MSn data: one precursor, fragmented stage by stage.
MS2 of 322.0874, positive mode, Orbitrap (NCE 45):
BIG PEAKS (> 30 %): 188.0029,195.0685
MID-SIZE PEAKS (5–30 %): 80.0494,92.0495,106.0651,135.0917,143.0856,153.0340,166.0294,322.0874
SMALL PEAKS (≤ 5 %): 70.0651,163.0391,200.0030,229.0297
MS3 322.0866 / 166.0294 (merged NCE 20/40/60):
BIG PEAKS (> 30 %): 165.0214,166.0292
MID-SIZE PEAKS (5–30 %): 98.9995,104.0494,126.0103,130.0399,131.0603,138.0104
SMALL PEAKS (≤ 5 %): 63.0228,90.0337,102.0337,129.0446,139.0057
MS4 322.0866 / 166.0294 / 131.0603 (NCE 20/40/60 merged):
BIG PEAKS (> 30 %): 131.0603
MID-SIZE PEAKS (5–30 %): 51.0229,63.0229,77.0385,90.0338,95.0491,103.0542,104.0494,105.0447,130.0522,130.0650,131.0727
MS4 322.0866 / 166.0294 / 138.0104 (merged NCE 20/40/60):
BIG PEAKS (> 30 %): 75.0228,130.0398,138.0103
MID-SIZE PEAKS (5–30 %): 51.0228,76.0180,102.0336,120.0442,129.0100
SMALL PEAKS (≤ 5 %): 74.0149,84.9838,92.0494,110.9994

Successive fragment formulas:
C16H18Cl2N3+, minus C8H11ClN gives C8H7ClN2+, minus Cl gives C8H7N2+
C16H18Cl2N3+, minus C8H11ClN gives C8H7ClN2+, minus CH2N gives C7H5ClN+
adduct	[M+H]+
formula	C16H17Cl2N3
smiles	Clc1cccc(N2CCN(Cc3ccncc3)CC2)c1Cl
